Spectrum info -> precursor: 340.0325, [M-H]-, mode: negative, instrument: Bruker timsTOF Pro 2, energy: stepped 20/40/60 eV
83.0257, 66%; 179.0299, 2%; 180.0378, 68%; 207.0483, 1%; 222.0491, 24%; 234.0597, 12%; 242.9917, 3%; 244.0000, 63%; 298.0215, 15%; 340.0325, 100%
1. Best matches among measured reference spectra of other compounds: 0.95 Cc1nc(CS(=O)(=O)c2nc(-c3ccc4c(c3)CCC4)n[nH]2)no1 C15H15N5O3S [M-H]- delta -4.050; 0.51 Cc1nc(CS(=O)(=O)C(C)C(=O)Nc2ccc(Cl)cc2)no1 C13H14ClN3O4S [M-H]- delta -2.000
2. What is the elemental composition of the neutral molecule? C12H9F2N5O3S
3. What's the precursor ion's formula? C12H8F2N5O3S-
4. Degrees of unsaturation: 10
5. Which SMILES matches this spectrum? Cc1nc(CS(=O)(=O)c2nc(-c3cc(F)cc(F)c3)n[nH]2)no1
